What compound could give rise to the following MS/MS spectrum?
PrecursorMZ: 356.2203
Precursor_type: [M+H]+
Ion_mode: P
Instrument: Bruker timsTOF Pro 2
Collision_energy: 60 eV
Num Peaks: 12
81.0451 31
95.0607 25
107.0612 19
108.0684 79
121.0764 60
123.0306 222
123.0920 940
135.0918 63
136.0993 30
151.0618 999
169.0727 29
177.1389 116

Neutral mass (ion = [M+H]+): 356.2203 - 1.0073 = 355.2130 Da.
We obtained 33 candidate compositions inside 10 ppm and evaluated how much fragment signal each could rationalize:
C15H26FN7O2 -0.5 ppm, 100%
C16H30N5O2P -1.9 ppm, 100%
C17H30ClN5O -2.4 ppm, 100%
C18H25N7O +2.7 ppm, 99%
C15H29N7OS -6.8 ppm, 99%
Fragment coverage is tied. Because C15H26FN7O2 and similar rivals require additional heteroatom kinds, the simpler C18H25N7O is chosen (+2.7 ppm; RDBE 10).
With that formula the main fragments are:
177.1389 C11H17N2+, loss of C7H9N5O
151.0618 C6H7N4O+, loss of C12H19N3
135.0918 C8H11N2+, loss of C10H15N5O
123.0920 C7H11N2+, loss of C11H15N5O
123.0306 C4H3N4O+, loss of C14H23N3
121.0764 C7H9N2+, loss of C11H17N5O
108.0684 C6H8N2+, loss of C12H18N5O
The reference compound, CC1(C)CN(C(=O)c2nc3n(n2)CCCN3)C1c1nccn1CC1CC1, has the formula C18H25N7O.
